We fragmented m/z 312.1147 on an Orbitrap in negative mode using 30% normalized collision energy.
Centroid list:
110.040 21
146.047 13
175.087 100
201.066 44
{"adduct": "[M-H]-", "formula": "C17H16FN3O2", "groups": "lactam, urea, benzene ring, aryl fluoride", "smiles": "CCN1C(=O)Cc2cc(NC(=O)Nc3ccc(F)cc3)ccc21"}
